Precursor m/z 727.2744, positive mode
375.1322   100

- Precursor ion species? [2M+Na]+
- Neutral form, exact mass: 352.1423
- Elemental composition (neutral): C20H20N2O4
- MS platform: Bruker timsTOF Pro 2
- Collision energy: stepped 20/40/60 eV
- CCS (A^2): 266.9
